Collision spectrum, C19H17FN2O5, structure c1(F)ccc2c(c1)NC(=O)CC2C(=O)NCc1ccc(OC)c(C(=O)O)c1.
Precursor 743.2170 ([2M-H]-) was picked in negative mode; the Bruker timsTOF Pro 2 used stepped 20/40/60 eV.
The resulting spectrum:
(371.105,999),
(327.115,353),
(164.051,343),
(190.031,43),
(146.040,23)
Collision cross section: 264.4
